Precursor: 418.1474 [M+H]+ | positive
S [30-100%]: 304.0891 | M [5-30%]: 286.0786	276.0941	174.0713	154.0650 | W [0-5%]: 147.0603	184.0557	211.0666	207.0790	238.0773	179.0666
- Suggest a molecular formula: C23H17F2N5O
- MS2 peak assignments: 286.0786 C15H10F2N3O+
- What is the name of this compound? 7-(difluoromethyl)-3-[(2-methyl-1H-benzimidazol-1-yl)carbonyl]-5-(4-methylphenyl)pyrazolo[1,5-a]pyrimidine
- Give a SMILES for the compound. Cc1ccc(-c2cc(C(F)F)n3ncc(C(=O)n4c(C)nc5ccccc54)c3n2)cc1
- MS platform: Orbitrap ID-X, MSn scans merged into one pseudo-MS2
- Energy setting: merged NCE 15/20/40/60
